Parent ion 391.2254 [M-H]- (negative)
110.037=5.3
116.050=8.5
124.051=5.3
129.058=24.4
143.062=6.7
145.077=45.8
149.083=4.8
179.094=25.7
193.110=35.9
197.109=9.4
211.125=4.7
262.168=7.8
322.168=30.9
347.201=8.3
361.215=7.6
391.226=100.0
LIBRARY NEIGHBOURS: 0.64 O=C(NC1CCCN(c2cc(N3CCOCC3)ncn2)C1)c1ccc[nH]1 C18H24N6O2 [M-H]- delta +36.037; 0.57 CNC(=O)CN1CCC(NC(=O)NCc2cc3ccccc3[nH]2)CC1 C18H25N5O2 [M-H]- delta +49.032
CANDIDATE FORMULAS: C22H28N6O (+0.6 ppm), C19H37FN2OS2 (-1.2 ppm), C24H37ClS (+5.7 ppm); 48 CHNOPSFCl formulas within 10 ppm
FORMULA: C22H28N6O
SMILES: c1cc(CNC2CCCN(c3cc(N4CCOCC4)ncn3)C2)c2[nH]ccc2c1
INSTRUMENT: Bruker timsTOF Pro 2
COLLISION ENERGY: 40 eV
CCS: 193.7
